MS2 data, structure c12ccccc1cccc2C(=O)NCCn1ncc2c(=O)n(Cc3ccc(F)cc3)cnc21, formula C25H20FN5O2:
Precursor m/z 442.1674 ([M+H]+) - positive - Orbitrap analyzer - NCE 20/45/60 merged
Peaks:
163.0609:21[C7H7N4O+] 164.0816:5 191.0610:10 191.0924:51 203.0925:26 213.0771:5 215.0927:5 217.1085:12 229.1083:7 230.1042:9 230.1159:14 252.0294:14 258.1348:22 272.1144:30 442.1637:100
